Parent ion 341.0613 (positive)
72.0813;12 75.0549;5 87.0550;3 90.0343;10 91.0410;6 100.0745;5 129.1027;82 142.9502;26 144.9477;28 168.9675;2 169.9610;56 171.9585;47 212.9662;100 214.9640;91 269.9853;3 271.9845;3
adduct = [M+H]+
neutral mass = 340.0535
formula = C13H17BrN4O2
smiles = Cc1nc(NC(=O)NCC(=O)NCC2CC2)ccc1Br
instrument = Bruker timsTOF Pro 2
collision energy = 20/40/60 eV combined
ccs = 174.2
